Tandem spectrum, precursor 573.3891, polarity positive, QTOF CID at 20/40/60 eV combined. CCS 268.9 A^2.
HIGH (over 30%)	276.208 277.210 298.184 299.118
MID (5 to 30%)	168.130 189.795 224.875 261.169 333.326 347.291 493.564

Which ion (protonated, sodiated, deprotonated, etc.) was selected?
[2M+Na]+
Neutral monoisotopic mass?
275.1998
What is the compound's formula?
C16H25N3O
Rings/DBs:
6
